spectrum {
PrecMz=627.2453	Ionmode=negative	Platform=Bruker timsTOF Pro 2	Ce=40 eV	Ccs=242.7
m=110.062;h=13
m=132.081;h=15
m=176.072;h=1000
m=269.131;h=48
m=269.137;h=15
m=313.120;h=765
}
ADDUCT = [2M-H]-
FORMULA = C17H18N2O4
FRAGMENTS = 313.120 C17H17N2O4-, 269.131 C16H17N2O2-, 176.072 C10H10NO2-
SMILES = c1ccc2c(c1)N(C(=O)Cc1c(C)noc1C)CC2CC(=O)O
